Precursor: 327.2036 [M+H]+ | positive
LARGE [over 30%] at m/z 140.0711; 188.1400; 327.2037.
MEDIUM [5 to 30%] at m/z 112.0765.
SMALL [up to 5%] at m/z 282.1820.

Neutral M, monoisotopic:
326.1954
Empirical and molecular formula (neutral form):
C15H26N4O4
Report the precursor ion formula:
C15H27N4O4+
Molecular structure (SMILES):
CN(CC(N)=O)CC1CN(C(=O)CN2CCCCC2=O)CCO1
Instrument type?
Bruker timsTOF Pro 2
Which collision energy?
20 eV
